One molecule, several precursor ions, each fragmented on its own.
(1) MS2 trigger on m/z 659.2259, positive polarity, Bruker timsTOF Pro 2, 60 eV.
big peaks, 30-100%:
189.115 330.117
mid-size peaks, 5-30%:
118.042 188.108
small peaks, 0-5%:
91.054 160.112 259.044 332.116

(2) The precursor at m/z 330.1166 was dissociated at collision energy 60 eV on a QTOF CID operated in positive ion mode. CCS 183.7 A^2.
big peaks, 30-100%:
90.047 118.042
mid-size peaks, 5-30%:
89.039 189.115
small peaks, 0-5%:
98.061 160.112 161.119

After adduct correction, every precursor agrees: 329.1093 from 659.2259 as [2M+H]+, 329.1093 from 330.1166 as [M+H]+.
Question: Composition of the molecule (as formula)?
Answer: C18H19NO3S
Question: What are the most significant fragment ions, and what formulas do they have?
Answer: from the [M+H]+ precursor, 189.115 C12H15NO+, 118.042 C8H6O+, 98.061 C5H8NO+, 90.047 C7H6+, 89.039 C7H5+
Question: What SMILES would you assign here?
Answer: O=C(c1ccc(CS(=O)(=O)c2ccccc2)cc1)N1CCCC1
